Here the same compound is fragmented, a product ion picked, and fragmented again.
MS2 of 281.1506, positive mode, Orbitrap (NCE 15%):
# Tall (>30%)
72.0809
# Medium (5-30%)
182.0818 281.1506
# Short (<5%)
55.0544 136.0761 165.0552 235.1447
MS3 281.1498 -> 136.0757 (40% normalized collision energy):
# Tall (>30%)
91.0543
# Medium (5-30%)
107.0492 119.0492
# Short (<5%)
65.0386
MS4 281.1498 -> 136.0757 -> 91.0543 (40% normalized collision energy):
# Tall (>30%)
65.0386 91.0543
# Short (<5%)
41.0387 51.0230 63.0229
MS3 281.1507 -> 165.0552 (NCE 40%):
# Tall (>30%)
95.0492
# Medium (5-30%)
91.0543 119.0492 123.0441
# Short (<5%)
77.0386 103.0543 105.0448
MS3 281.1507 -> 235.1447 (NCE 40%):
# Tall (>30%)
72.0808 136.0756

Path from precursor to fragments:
C14H21N2O4+ -(C6H11NO3)-> C8H10NO+ -(CH3NO)-> C7H7+
C14H21N2O4+ -(C5H12N2O)-> C9H9O3+
C14H21N2O4+ -(CH2O2)-> C13H19N2O2+
adduct: [M+H]+
formula: C14H20N2O4
smiles: CC(C)C(N)C(=O)NC(Cc1ccc(O)cc1)C(=O)O
name: Val-Tyr
